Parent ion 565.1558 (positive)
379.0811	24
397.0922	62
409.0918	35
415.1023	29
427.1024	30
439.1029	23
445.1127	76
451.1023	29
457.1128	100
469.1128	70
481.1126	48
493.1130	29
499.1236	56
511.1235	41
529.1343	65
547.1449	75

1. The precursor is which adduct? [M+H]+
2. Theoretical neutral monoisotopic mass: 564.1479
3. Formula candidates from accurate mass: C36H21FN2O4 (0.0 ppm), C26H28O14 (+1.1 ppm), C25H30Cl2N6O3S (+1.4 ppm), C16H35ClFN2O14P (-2.3 ppm), C34H20F4N2O2 (+4.3 ppm); 382 CHNOPSFCl formulas within 5 ppm
4. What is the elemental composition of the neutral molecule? C26H28O14
5. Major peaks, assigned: 547.1449 C26H27O13+, 529.1343 C26H25O12+, 499.1236 C25H23O11+, 481.1126 C25H21O10+, 469.1128 C24H21O10+, 457.1128 C23H21O10+, 445.1127 C22H21O10+, 397.0922 C21H17O8+
6. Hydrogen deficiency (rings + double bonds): 13
7. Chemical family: Flavonoid glycosides
8. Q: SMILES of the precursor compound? O=c1cc(-c2ccc(O)cc2)oc2c(C3OCC(O)C(O)C3O)c(O)c(C3OC(CO)C(O)C(O)C3O)c(O)c12
9. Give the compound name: Vicenin 3
10. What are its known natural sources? Passiflora incarnata, Vitex polygama and others
11. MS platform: Orbitrap ID-X
12. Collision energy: 20% (normalized)
